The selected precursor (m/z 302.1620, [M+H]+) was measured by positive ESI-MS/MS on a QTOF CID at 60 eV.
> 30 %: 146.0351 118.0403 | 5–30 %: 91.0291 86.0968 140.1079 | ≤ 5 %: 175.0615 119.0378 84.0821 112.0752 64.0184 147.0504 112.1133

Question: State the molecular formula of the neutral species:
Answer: C15H19N5O2
Question: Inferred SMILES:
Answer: c1c(C(=O)NCCC(=O)N2CCCCC2)cnc2[nH]ncc12
